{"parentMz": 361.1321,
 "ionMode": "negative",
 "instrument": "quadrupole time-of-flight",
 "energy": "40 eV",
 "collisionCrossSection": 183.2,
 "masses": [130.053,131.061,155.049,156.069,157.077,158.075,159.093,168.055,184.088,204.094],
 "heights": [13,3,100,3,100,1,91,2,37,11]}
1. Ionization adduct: [M-H]-
2. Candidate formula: C17H19FN4O4
3. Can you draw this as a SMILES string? CCCc1nc(C(=O)N2CCOC(C(=O)O)C2)nn1-c1ccccc1F
